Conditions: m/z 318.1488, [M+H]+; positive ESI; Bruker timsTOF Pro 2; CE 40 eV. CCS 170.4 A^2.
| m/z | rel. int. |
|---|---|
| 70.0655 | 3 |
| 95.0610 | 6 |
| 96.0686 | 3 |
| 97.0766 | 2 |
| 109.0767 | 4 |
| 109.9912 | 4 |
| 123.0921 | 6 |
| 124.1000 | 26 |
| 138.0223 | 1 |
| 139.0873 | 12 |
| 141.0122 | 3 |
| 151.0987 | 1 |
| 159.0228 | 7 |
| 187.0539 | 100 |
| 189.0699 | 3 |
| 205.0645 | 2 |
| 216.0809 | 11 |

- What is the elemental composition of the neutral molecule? C13H23N3O4S
- Elucidated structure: C(C)(CNS(=O)(=O)c1c(C)nn(CC)c1C)C(=O)OCC
